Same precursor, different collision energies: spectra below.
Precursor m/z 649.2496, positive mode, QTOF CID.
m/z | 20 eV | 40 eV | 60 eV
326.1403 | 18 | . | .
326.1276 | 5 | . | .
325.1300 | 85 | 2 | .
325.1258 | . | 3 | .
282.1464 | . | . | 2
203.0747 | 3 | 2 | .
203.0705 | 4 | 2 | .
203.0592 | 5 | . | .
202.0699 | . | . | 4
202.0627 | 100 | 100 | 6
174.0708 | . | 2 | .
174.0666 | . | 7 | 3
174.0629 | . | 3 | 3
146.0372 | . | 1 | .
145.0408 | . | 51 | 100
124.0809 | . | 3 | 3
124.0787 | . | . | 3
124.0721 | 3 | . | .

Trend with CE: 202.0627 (C10H8N3O2+) dominant early, 145.0408 (C8H5N2O+) dominant late.
1. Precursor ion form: [2M+H]+
2. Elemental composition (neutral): C17H16N4O3
3. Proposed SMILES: O=C(CNC(=O)c1ccc2[nH]ncc2c1)Nc1cccc(OC)c1
